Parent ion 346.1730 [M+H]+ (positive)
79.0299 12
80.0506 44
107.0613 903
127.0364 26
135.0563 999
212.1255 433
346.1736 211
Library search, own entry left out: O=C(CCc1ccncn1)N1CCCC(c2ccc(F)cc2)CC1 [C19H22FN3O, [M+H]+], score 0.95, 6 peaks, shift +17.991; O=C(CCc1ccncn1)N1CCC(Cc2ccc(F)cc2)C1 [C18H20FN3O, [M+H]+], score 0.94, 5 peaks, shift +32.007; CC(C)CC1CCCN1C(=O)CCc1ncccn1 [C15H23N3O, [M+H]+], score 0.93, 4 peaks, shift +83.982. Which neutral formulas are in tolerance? C19H21F2N3O (+1.3 ppm), C10H27N5O6S (-7.2 ppm), C16H25F2N3OS (-8.4 ppm), C18H23N3O4 (-9.1 ppm); 46 CHNOPSFCl formulas within 10 ppm. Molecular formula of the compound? C19H21F2N3O. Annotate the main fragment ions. 212.1255 C12H16F2N+; 135.0563 C7H7N2O+. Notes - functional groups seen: amide, benzene ring, piperidine, pyrimidine, aryl fluoride. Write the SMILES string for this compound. O=C(CCc1ccncn1)N1CCC(Cc2ccc(F)c(F)c2)CC1. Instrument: Bruker timsTOF Pro 2. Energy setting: 20/40/60 eV combined. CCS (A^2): 186.7.
